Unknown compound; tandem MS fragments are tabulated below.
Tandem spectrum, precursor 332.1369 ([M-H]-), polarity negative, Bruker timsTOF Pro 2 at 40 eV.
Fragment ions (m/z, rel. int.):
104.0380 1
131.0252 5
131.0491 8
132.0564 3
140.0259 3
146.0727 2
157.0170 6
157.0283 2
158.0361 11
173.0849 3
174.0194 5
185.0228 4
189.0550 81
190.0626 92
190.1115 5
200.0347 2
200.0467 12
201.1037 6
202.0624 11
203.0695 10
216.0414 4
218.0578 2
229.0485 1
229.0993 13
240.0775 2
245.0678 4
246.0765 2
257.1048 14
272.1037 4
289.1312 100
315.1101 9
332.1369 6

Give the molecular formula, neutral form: C15H19N5O4
Exam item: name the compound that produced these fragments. methyl 5-[(2R)-2-(carbamoylamino)pentanamido]-1H-indazole-3-carboxylate
SMILES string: CCCC(NC(N)=O)C(=O)Nc1ccc2[nH]nc(C(=O)OC)c2c1
